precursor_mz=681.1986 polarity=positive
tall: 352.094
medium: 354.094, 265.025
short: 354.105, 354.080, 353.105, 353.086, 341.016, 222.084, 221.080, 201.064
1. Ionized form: [2M+Na]+
2. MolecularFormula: C13H19N3O5S
3. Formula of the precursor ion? C26H38N6NaO10S2+
4. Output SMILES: CN(C)C(=O)Oc1cccc(NS(=O)(=O)N2CCOCC2)c1
5. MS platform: Bruker timsTOF Pro 2
6. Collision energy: 40 eV
7. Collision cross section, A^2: 242.0
